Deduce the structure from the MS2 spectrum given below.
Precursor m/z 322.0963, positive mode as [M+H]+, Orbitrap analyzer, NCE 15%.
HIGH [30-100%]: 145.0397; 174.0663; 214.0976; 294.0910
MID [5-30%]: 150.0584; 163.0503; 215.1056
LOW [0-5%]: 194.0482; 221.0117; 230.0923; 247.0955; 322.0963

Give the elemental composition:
C13H15N5O3S
Top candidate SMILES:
CS(=O)(=O)C1CCN(C(=O)c2ccccc2-n2cnnn2)C1
Which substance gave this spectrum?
1-[2-(3-methanesulfonylpyrrolidine-1-carbonyl)phenyl]-1H-1,2,3,4-tetrazole
